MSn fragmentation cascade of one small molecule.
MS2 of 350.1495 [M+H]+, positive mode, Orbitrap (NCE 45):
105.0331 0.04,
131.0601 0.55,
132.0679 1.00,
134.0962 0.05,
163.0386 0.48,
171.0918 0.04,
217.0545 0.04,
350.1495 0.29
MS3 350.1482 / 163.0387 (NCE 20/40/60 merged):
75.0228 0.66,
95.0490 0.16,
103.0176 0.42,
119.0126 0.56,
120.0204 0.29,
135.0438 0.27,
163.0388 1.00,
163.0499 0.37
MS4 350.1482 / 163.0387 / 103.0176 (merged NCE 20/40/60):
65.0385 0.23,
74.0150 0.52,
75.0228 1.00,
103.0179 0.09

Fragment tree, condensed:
C20H20N3O3+, minus C11H13N3 gives C9H7O3+, minus C2H4O2 gives C7H3O+
formula	C20H19N3O3
smiles	COC(=O)c1ccc(C(=O)N(Cc2cnc3ccccn23)C2CC2)cc1
